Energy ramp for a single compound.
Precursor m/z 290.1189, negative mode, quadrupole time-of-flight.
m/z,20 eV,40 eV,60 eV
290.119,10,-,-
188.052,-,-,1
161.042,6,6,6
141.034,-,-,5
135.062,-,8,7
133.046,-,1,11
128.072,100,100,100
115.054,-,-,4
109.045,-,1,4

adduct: [M-H]-
fragments: 133.046 C9H6F-; 128.072 C6H10NO2-
formula: C16H18FNO3
smiles: O=C(O)C1CCN(C(=O)CC=Cc2cccc(F)c2)CC1
